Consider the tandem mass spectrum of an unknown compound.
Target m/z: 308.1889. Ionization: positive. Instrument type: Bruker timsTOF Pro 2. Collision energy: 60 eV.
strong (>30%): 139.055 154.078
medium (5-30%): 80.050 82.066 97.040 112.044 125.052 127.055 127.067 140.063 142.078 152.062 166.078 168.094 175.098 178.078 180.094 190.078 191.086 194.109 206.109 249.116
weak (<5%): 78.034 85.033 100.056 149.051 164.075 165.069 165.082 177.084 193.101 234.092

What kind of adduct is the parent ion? [M+H]+
Suggest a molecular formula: C15H22FN5O
Structural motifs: aniline nitrogen, urea, piperidine, pyrimidine, aryl fluoride
Identify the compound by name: (3aR,7aS)-5-(6-ethyl-5-fluoropyrimidin-4-yl)-1-(propan-2-yl)-octahydro-1H-imidazo[4,5-c]pyridin-2-one
Structure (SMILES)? C1(=O)NC2CN(c3ncnc(CC)c3F)CCC2N1C(C)C
